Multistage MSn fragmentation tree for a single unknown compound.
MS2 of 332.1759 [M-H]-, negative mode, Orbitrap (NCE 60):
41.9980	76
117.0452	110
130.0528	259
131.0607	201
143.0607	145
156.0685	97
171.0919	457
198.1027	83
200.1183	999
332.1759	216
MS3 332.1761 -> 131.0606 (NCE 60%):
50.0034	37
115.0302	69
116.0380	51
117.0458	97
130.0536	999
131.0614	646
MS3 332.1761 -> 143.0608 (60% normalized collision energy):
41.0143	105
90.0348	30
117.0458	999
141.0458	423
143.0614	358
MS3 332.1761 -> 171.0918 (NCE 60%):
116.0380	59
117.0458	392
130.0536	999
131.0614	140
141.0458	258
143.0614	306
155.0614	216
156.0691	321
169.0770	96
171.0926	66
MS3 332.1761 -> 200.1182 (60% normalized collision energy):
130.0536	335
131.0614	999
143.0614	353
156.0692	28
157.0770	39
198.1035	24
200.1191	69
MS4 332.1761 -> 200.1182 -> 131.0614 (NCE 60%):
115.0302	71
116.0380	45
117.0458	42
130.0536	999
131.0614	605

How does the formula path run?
C21H22N3O- -(C13H15NO)-> C8H7N2-
C21H22N3O- -(C12H15NO)-> C9H7N2-
C21H22N3O- -(C10H11NO)-> C11H11N2-
C21H22N3O- -(C9H8O)-> C12H14N3- -(C4H7N)-> C8H7N2-
Formula: C21H23N3O. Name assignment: 2-[1-(3,4-dimethylbenzoyl)piperidin-3-yl]-1H-1,3-benzodiazole. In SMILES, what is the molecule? O=C(c1ccc(C)c(C)c1)N1CCCC(c2nc3ccccc3[nH]2)C1.
